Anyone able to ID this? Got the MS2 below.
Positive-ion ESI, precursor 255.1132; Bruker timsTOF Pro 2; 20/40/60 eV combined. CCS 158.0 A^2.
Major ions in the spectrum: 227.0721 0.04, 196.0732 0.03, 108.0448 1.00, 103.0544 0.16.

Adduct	[M+H-CH3OH]+
Precursor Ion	C15H15N2O2+
Fragments	108.0448 C6H6NO+; 103.0544 C8H7+
Formula	C16H18N2O3
Rdbe	9
Groups	ester; amide; methoxy; benzene ring
Smiles	Cc1c[nH]cc1C(=O)NC(CC(=O)OC)c1ccccc1
